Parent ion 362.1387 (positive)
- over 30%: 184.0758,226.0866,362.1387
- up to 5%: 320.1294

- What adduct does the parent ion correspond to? [M+H]+
- Possible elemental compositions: C22H19NO4 (0.0 ppm), C13H21FN5O4P (-0.3 ppm), C9H22Cl2FN9O (+1.6 ppm); 43 CHNOPSFCl formulas within 5 ppm
- Formula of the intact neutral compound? C22H19NO4
- Identify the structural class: Benzene and substituted derivatives / Diphenylmethanes
- Structure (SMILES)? c1cc(OC(C)=O)ccc1C(c1ccc(OC(C)=O)cc1)c1ccccn1
- Proposed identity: bisacodyl
- MS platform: Orbitrap ID-X
- Energy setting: NCE 20%
